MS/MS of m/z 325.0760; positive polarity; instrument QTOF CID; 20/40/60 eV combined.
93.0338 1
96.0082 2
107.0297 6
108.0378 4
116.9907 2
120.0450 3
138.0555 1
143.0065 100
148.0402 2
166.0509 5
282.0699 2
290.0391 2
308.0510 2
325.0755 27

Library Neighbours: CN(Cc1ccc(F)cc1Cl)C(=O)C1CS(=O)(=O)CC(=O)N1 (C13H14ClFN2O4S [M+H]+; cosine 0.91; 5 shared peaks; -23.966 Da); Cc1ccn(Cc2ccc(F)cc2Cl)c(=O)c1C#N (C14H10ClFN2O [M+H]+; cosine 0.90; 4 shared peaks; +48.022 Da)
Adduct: [M+H]+
Formula: C15H14ClFN2O3
Smiles: O=C(NCc1ccc(F)c(Cl)c1)c1ncoc1C1CCCO1
